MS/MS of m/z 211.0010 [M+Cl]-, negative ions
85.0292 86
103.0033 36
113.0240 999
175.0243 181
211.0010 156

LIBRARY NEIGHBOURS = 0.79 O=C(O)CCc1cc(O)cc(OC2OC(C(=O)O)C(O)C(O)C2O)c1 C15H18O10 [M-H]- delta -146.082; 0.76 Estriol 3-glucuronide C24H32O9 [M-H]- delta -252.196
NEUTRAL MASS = 176.0321
FORMULA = C6H8O6
RDBE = 3
CLASS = Gamma butyrolactones
NP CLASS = Carbohydrates; Saccharides; Monosaccharides
SMILES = O=C1OC(C(O)C=O)C(O)C1O
NAME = D-Glucurono-3,6-lactone
MAIN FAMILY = Hominidae
INSTRUMENT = Orbitrap ID-X
COLLISION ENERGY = NCE 15
